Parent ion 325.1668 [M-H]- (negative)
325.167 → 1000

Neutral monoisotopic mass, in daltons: 326.1743. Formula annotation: C18H22N4O2. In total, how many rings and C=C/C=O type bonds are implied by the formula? 10. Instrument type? Orbitrap ID-X. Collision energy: NCE 20%.
